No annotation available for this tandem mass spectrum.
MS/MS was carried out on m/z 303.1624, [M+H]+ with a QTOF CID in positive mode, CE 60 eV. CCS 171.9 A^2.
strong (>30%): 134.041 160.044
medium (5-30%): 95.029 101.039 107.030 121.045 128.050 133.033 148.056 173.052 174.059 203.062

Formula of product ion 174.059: C10H7FN2+. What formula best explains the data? C16H19FN4O. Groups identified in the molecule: amide, secondary amine, benzene ring, piperazine, pyrazole, aryl fluoride. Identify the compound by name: (3R)-1-[1-(4-fluorophenyl)-5-methyl-1H-pyrazole-3-carbonyl]-3-methylpiperazine. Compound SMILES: Cc1cc(C(=O)N2CCNC(C)C2)nn1-c1ccc(F)cc1.
